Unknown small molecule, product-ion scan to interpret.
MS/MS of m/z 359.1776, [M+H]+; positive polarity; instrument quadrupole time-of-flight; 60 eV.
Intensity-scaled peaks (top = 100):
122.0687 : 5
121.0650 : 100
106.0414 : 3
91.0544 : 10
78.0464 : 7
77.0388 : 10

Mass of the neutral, [M+H]+ basis: 359.1776 - 1.0073 = 358.1703 Da
My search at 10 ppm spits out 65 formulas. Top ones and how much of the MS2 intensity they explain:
C17H24F2N2O4 -0.3 ppm, 100%
C12H22N8O5 -2.8 ppm, 100%
C20H23FN2O3 +2.9 ppm, 100%
C14H24FN6O2P +5.8 ppm, 100%
Peak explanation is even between C20H23FN2O3 and C12H22N8O5. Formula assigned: C20H23FN2O3 (+2.9 ppm, RDBE 10).
Fragment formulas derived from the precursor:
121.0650 C8H9O+, loss of C12H15FN2O2; methoxybenzyl
91.0544 C7H7+, loss of C13H17FN2O3; benzyl/tropylium
78.0464 C6H6+, loss of C14H18FN2O3
77.0388 C6H5+, loss of C14H19FN2O3; phenyl
Portions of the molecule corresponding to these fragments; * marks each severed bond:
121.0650 *Cc1ccc(OC)cc1
91.0544 *Cc1ccc(*)cc1
78.0464 *c1ccc(*)cc1
77.0388 *c1ccc(*)cc1
Thus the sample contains 1-(2-fluoro-4-methoxybenzoyl)-4-[(4-methoxyphenyl)methyl]piperazine (C20H23FN2O3), drawn as COc1ccc(CN2CCN(C(=O)c3ccc(OC)cc3F)CC2)cc1.
